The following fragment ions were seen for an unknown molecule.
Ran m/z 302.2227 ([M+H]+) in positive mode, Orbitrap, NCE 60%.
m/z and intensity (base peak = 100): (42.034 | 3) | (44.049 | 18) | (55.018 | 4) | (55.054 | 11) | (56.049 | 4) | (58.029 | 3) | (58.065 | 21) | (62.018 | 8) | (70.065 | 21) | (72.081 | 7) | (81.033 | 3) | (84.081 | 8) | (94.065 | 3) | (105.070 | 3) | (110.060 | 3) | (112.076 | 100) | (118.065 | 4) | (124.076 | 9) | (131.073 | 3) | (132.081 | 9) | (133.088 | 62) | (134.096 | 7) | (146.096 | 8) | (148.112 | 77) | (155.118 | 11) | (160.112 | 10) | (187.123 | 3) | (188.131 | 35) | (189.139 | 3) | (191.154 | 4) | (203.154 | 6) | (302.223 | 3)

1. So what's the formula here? C18H27N3O
2. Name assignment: 4-{[4-(2,3-dimethylphenyl)piperazin-1-yl]methyl}-1-methylpyrrolidin-2-one
3. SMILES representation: Cc1cccc(N2CCN(CC3CC(=O)N(C)C3)CC2)c1C
